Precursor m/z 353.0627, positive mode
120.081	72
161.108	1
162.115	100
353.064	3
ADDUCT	[M+H]+
NEUTRAL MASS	352.0551
FORMULA	C15H16N2O4S2
SMILES	O=C(O)c1cc(S(=O)(=O)N2CCN(c3ccccc3)CC2)cs1
INSTRUMENT	Orbitrap ID-X
COLLISION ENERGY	NCE 30
